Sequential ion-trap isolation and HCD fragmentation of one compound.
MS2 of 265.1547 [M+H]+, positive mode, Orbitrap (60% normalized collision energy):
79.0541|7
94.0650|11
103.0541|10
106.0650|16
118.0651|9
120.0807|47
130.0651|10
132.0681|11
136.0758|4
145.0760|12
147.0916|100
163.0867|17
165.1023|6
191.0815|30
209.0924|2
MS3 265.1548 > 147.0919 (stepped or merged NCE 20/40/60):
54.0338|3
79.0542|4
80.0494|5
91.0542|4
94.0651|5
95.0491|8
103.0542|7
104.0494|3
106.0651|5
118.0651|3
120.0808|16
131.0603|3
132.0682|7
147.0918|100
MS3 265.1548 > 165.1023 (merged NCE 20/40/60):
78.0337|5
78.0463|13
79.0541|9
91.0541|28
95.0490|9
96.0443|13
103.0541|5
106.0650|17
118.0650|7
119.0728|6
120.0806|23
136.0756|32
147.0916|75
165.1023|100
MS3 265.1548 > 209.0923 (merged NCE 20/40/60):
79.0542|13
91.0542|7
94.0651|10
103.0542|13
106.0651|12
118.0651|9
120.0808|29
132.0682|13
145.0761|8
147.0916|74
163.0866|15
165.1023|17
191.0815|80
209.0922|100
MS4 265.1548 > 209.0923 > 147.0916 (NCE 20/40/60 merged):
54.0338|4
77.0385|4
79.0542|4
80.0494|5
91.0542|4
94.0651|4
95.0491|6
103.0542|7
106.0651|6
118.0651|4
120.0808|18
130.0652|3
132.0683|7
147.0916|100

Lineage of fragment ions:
C14H21N2O3+ -(C5H10O3)-> C9H11N2+
C14H21N2O3+ -(C5H8O2)-> C9H13N2O+
C14H21N2O3+ -(C4H8)-> C10H13N2O3+ -(CH2O3)-> C9H11N2+
1. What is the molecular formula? C14H20N2O3
2. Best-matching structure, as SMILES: CC(C)(C)OC(=O)N1CCc2nc(CO)ccc2C1
